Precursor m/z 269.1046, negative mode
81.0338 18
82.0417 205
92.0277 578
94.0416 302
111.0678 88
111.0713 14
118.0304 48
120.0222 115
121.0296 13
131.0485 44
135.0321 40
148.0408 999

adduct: [M-H]-
neutral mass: 270.1117
formula: C14H14N4O2
smiles: C#CCOc1ccc(C(=O)NCCc2nnc[nH]2)cc1
instrument: Bruker timsTOF Pro 2
collision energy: 40 eV
ccs: 171.0
